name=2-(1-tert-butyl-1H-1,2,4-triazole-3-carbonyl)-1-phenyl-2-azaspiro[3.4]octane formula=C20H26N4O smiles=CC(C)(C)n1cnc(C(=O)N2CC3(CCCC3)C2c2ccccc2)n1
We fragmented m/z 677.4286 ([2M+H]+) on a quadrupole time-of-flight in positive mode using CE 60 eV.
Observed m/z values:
96.0195,15 C3H2N3O+ | 113.0462,26 | 125.0462,100 C4H5N4O+ | 129.0702,9 C10H9+ | 143.0860,3 C11H11+ | 171.1174,22 C13H15+ | 181.1087,4 C8H13N4O+ | 283.1555,3 C16H19N4O+.
Ion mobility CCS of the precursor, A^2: 280.5
